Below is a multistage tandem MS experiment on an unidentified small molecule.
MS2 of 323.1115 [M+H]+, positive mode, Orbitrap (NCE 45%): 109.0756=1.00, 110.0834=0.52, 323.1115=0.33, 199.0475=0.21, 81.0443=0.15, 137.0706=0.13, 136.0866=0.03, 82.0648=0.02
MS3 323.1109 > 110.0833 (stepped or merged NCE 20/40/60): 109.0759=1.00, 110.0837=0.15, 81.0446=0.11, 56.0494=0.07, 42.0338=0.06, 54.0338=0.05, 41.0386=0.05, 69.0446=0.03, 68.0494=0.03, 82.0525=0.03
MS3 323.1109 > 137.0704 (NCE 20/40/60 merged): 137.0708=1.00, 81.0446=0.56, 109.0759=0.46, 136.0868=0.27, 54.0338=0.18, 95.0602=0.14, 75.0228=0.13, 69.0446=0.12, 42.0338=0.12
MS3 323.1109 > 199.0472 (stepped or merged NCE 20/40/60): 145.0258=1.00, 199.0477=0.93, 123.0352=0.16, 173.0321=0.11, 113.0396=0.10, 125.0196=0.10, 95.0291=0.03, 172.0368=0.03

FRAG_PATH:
C15H14F3N4O+ -(C9H4F3N2O)-> C6H10N2+
C15H14F3N4O+ -(C6H8N2O)-> C9H6F3N2+
formula: C15H13F3N4O
smiles: c1(CC)nccn1Cc1nc(-c2cccc(C(F)(F)F)c2)no1
name: 5-[(2-ethyl-1H-imidazol-1-yl)methyl]-3-[3-(trifluoromethyl)phenyl]-1,2,4-oxadiazole
